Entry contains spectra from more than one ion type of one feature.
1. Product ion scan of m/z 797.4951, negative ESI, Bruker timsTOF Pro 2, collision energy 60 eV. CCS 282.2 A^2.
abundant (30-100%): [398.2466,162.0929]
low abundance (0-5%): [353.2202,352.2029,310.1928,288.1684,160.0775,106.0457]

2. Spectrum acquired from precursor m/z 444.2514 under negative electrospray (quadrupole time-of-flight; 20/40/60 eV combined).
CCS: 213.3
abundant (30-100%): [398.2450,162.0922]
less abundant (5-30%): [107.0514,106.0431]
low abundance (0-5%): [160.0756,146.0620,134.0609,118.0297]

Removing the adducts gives 399.2512 from 797.4951 as [2M-H]-, 399.2532 from 444.2514 as [M+HCOO]-.
Suggest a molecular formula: C23H33N3O3
Determine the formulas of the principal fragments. from the [2M-H]- precursor, 398.2466 C23H32N3O3-; 352.2029 C21H26N3O2-; 162.0929 C10H12NO-; 160.0775 C10H10NO-
Translate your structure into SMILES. O=C(C1CCCCC1)N1CCC(NC(=O)N(Cc2cccc(O)c2)C2CC2)CC1
